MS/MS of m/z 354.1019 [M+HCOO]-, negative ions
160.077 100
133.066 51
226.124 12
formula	C15H19NO4S
fragments	226.124 C15H16NO-, 160.077 C10H10NO-, 133.066 C9H9O-
smiles	O=S1(=O)CCC(O)(CNCc2cc3ccccc3o2)CC1
instrument	Bruker timsTOF Pro 2
collision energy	40 eV
ccs	197.5
